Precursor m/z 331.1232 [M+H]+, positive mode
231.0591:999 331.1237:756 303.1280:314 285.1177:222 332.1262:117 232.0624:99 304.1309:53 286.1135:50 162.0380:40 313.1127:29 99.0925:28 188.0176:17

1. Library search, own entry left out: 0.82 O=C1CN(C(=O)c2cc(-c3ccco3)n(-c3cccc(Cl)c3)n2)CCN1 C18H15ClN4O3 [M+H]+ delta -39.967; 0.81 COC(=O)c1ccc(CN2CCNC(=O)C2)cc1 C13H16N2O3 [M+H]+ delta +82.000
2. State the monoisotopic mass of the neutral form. 330.1150
3. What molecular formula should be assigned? C16H18N4O2S
4. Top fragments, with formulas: 303.1280 C15H19N4OS+, 285.1177 C15H17N4S+, 231.0591 C12H11N2OS+
5. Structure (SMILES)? O=C1CN(CCNC(=O)c2nc(-c3ccccc3)cs2)CCN1
6. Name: N-[2-(3-oxopiperazin-1-yl)ethyl]-4-phenyl-1,3-thiazole-2-carboxamide
7. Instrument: Bruker timsTOF Pro 2
8. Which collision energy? 20 eV
9. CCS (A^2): 186.6
